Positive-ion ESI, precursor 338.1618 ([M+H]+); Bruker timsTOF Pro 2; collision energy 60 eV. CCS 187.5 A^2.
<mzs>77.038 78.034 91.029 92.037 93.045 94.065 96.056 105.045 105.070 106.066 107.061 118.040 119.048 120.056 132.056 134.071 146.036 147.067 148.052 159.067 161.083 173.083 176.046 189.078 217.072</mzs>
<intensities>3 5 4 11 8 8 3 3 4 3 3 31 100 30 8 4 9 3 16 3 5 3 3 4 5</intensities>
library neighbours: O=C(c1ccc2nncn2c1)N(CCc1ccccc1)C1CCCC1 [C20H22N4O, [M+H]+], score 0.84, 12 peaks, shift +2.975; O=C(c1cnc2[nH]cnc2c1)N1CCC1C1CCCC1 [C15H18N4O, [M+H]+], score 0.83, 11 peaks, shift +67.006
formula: C18H19N5O2
precursor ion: C18H20N5O2+
fragments: 148.052 C7H6N3O+; 146.036 C7H4N3O+; 120.056 C6H6N3+; 119.048 C8H7O+; 118.040 C6H4N3+
rdbe: 12
smiles: Cc1ccc(C)c(NC(=O)CN(C)C(=O)c2ccc3nncn3c2)c1
name: N-(2,5-dimethylphenyl)-2-(N-methyl-1-{[1,2,4]triazolo[4,3-a]pyridin-6-yl}formamido)acetamide
